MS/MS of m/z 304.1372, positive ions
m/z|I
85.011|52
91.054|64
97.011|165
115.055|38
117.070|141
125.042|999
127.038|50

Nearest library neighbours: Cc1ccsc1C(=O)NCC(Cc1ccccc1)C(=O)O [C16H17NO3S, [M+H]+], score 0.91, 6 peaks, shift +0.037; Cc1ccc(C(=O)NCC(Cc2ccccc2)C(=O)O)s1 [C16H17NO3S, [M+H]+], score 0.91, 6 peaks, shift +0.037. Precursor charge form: [M+H]+. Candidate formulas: C12H24F3NS2 (-1.0 ppm), C17H21NO2S (+2.1 ppm), C12H22ClN5S (+4.9 ppm), C13H21NO7 (-6.2 ppm), C10H22FNO8 (-10.0 ppm); 33 CHNOPSFCl formulas within 10 ppm. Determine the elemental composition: C17H21NO2S. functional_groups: amide, alcohol, benzene ring, thiophene. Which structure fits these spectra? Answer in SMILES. CC(C)(C(=O)NCC(O)Cc1ccccc1)c1cccs1. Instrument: Bruker timsTOF Pro 2. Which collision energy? 40 eV. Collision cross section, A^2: 171.5.
